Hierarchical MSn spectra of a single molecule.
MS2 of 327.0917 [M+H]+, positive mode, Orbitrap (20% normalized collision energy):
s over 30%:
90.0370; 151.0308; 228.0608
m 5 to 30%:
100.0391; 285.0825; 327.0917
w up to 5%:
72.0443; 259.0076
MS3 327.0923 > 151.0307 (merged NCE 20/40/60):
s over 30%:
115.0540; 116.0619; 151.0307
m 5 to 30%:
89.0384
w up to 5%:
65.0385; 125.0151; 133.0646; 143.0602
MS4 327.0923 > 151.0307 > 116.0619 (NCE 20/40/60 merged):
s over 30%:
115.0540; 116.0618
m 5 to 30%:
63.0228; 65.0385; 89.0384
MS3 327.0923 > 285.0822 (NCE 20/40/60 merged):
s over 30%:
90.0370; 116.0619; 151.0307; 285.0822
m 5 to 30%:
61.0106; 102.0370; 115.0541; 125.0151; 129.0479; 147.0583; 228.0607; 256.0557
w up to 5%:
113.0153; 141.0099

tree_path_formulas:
C15H20ClN2O2S+ -(C6H12N2O2S)-> C9H8Cl+ -(Cl)-> C9H8+
C15H20ClN2O2S+ -(C2H2O)-> C13H18ClN2OS+
formula	C15H19ClN2O2S
smiles	CC(=O)NCC(=O)N1CCSC(c2ccccc2Cl)CC1
